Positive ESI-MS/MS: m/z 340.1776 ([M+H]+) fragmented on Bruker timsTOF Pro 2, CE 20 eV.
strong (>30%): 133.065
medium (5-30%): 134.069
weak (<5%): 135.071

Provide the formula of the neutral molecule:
C18H21N5O2
Determine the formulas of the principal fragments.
133.065 C9H9O+
Anyone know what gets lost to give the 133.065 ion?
C9H13N5O
2D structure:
Nc1nccnc1C(=O)N1CCN(Cc2ccc3c(c2)CCO3)CC1
